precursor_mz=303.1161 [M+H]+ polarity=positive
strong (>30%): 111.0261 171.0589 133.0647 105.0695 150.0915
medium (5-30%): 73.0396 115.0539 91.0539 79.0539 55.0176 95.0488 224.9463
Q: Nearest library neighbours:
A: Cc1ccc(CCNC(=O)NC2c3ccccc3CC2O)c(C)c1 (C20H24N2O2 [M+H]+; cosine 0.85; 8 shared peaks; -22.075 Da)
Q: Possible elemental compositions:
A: C16H18N2O2S (-0.2 ppm), C14H20FO4P (+1.7 ppm), C8H22N4O4S2 (+1.9 ppm), C10H24Cl2N4S (-3.5 ppm), C18H19ClO2 (+4.9 ppm); 25 CHNOPSFCl formulas within 5 ppm
Q: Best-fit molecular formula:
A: C16H18N2O2S
Q: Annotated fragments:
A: 171.0589 C7H11N2OS+; 133.0647 C9H9O+; 111.0261 C6H7S+
Q: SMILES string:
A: Cc1ccc(CNC(=O)NC2c3ccccc3CC2O)s1
Q: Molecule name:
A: 1-[(1R,2S)-2-hydroxy-2,3-dihydro-1H-inden-1-yl]-3-[(5-methylthiophen-2-yl)methyl]urea
Q: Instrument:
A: Orbitrap ID-X
Q: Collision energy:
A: NCE 15/20/60 merged
